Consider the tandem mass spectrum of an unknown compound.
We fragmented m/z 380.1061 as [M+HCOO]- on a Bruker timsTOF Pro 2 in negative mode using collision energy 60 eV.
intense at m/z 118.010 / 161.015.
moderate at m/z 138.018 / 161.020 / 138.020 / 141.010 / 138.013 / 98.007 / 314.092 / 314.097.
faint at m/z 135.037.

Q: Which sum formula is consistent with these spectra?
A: C16H15F2N3O3
Q: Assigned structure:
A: N#Cc1cc(F)c(C(=O)N2CC3COCCC3(C(N)=O)C2)c(F)c1
